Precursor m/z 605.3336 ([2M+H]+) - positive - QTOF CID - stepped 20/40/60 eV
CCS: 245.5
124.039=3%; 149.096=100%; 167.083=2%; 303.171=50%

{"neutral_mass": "302.1630", "formula": "C17H22N2O3", "smiles": "COc1c(C)cc(CN(C)C(=O)c2c(C)noc2C)cc1C", "name": "N-[(4-methoxy-3,5-dimethylphenyl)methyl]-N,3,5-trimethyl-1,2-oxazole-4-carboxamide"}
